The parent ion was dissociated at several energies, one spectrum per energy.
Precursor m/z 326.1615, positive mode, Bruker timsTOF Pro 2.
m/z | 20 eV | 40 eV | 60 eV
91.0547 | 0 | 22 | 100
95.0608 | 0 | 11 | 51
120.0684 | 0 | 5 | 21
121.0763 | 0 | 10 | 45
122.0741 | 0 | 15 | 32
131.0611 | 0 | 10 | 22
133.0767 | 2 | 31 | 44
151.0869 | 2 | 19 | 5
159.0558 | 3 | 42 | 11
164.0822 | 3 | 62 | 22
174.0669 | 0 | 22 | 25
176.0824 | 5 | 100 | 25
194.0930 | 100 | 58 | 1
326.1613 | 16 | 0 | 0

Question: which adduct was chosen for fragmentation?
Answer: [M+H]+
Question: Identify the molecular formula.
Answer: C17H19N5O2
Question: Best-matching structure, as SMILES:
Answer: Cc1ccc(-c2noc(NC3CCOC3c3nccn3C)n2)cc1
Question: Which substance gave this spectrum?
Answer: N-[(2S,3S)-2-(1-methyl-1H-imidazol-2-yl)oxolan-3-yl]-3-(4-methylphenyl)-1,2,4-oxadiazol-5-amine
